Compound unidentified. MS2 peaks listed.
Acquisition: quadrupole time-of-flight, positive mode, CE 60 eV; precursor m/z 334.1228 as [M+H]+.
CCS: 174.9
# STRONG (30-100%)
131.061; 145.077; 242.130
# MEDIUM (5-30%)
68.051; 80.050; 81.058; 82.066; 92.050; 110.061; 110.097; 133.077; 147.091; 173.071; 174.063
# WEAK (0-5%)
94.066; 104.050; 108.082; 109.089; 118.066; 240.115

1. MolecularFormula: C16H19N3O3S
2. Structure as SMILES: Cc1nc2ccccc2n1CC(=O)N1CC2CCS(=O)(=O)C2C1
